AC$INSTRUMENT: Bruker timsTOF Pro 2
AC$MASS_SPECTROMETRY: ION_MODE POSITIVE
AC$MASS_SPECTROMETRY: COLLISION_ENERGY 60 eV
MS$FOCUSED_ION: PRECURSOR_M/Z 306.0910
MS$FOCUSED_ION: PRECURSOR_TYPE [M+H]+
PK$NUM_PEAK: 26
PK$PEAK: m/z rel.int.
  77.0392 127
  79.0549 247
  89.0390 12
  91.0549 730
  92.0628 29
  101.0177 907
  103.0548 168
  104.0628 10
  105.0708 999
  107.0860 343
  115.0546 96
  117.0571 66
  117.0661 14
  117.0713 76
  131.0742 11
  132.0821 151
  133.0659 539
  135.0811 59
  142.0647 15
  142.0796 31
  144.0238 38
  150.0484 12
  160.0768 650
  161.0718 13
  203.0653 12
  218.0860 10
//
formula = C14H15N3O3S
smiles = Cc1ccc(C(NC(=O)c2snnc2C)C(=O)O)cc1C
